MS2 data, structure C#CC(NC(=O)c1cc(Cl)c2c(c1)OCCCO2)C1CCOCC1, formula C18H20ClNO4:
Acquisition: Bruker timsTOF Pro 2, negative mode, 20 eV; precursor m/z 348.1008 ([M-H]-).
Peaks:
m/z 348.1012 / 100% [C18H19ClNO4-]; 322.0860 / 23% [C16H17ClNO4-]; 318.0905 / 11% [C17H17ClNO3-]; 312.1239 / 19% [C18H18NO4-]; 304.0746 / 3% [C16H15ClNO3-]; 283.1228 / 3% [C17H17NO3-]; 282.1125 / 9% [C17H16NO3-]; 263.0360 / 2%; 256.0982 / 5% [C15H14NO3-]; 237.0323 / 23% [C12H10ClO3-]; 207.0219 / 22%; 201.0560 / 13%; 193.9766 / 4% [C9H3ClO3-]; 193.0054 / 6% [C10H6ClO2-]; 171.0450 / 5%
CCS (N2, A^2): 190.4
